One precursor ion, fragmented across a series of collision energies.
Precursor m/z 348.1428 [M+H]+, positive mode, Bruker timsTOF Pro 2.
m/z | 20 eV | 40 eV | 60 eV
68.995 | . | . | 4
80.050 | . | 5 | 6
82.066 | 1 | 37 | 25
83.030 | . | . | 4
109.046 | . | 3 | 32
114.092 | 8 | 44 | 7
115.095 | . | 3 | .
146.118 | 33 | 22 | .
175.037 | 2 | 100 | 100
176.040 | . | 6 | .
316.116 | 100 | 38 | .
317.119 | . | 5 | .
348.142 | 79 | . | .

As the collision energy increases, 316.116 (C15H17F3NO3+) gives way to 175.037 (C8H6F3O+) as the dominant ion.
{"formula": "C16H20F3NO4", "smiles": "COCC1CC(OC)CN1C(=O)Cc1ccc(OC(F)(F)F)cc1", "name": "1-[(2S,4R)-4-methoxy-2-(methoxymethyl)pyrrolidin-1-yl]-2-[4-(trifluoromethoxy)phenyl]ethan-1-one"}
